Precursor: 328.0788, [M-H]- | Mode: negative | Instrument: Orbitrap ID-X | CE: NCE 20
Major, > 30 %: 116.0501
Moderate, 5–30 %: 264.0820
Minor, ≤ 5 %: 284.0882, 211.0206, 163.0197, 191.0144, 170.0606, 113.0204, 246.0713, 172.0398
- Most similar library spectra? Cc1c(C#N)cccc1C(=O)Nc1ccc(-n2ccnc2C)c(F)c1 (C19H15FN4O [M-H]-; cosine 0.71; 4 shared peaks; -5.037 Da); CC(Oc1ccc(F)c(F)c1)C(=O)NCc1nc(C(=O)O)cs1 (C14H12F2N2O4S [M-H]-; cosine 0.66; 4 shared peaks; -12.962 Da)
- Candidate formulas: C18H13F2NO3 (-0.8 ppm), C9H15F3N5O3P (-1.2 ppm), C10H15ClF3N5O2 (-1.7 ppm); 32 CHNOPSFCl formulas within 5 ppm
- From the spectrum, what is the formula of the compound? C18H13F2NO3
- Write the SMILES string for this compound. O=C(CC(C(=O)O)c1c[nH]c2ccccc12)c1ccc(F)cc1F
- Name: Mitochonic acid 5
